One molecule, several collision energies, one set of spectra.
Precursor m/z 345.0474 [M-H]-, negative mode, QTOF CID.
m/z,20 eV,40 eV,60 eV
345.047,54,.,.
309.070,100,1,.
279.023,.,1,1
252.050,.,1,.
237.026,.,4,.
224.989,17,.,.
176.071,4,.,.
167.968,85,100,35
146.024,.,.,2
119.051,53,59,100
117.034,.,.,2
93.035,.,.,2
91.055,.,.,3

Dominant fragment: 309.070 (C17H13N2O2S-) at low energy, 119.051 (C8H7O-) at high energy.
1. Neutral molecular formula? C17H15ClN2O2S
2. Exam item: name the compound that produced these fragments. 3-chloro-N-[1-(3-hydroxyphenyl)ethyl]-N-methylthieno[2,3-b]pyridine-2-carboxamide
3. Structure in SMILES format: CC(c1cccc(O)c1)N(C)C(=O)c1sc2ncccc2c1Cl
